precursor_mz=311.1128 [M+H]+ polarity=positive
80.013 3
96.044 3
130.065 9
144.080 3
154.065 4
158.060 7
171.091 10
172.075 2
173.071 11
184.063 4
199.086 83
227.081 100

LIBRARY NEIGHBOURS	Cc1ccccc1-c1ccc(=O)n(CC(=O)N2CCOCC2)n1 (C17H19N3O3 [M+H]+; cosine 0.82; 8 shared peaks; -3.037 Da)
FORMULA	C16H14N4O3
SMILES	CC(C(=O)Nc1ccon1)n1nc(-c2ccccc2)ccc1=O
INSTRUMENT	Orbitrap ID-X
COLLISION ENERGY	NCE 15/20/60 merged
